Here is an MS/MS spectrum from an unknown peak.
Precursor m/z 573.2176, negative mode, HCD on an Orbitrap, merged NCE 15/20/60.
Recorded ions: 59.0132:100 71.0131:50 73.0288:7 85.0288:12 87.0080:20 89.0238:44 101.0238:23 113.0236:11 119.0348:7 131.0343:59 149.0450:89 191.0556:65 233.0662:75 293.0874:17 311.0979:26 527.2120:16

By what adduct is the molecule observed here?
[M+HCOO]-
Which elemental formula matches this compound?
C25H36O12
Known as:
Coreoside b
Structure, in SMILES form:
OCC=CC#CC#CC=CCCC(CCO)OC1OC(CO)C(O)C(O)C1OC1OCC(O)C(O)C1O
